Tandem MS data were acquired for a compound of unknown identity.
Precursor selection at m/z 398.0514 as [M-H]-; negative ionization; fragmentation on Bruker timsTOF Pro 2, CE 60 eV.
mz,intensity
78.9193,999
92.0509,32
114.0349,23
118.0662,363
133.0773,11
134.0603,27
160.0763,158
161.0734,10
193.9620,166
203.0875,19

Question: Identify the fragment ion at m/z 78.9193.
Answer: Br-
Question: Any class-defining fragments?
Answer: 78.9193 = bromide
Question: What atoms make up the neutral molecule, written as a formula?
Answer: C19H18BrN3O2
Question: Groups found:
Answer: amide, benzene ring, indole, aryl bromide
Question: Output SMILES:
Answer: CC(=O)Nc1cccc(C(C)NC(=O)c2cc3cc(Br)ccc3[nH]2)c1
